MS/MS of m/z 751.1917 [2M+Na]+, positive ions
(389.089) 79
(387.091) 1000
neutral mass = 364.1012
formula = C18H21ClN2O2S
instrument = Bruker timsTOF Pro 2
collision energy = 40 eV
ccs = 275.1
